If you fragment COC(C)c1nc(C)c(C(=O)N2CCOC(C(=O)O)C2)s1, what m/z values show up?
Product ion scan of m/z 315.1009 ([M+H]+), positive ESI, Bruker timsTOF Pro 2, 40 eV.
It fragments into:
70.996 <11> 73.011 <4> 86.061 <5> 97.011 <5> 112.040 <2> 124.022 <29> 126.038 <73> 130.051 <7> 139.046 <2> 151.033 <5> 152.017 <100> 154.033 <4> 184.043 <2> 227.086 <3> 255.081 <43> 283.075 <39>
